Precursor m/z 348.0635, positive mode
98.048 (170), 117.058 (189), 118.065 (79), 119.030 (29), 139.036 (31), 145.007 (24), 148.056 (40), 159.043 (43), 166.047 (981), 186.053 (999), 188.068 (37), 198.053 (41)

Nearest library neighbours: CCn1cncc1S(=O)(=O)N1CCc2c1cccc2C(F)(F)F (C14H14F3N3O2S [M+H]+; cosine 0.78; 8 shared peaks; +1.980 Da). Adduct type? [M+H]+. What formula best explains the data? C13H12F3N3O3S. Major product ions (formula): 188.068 C9H9F3N+; 186.053 C9H7F3N+; 139.036 C8H5F2+; 118.065 C8H8N+; 98.048 C4H6N2O+. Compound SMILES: Cc1onc(N)c1S(=O)(=O)N1CCc2c1cccc2C(F)(F)F. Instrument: Bruker timsTOF Pro 2. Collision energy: 60 eV. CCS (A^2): 169.5.
